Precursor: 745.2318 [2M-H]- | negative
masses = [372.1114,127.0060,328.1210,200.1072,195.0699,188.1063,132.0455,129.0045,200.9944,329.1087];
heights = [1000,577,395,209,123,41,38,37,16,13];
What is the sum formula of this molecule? C19H20ClN3O3. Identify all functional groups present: carboxylic acid, amide, benzene ring, pyridine, piperidine, aryl chloride. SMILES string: O=C(O)c1cccc(CNC(=O)C2CCN(c3ccc(Cl)cn3)CC2)c1. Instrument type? Bruker timsTOF Pro 2. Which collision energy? 60 eV. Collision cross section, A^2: 277.4.
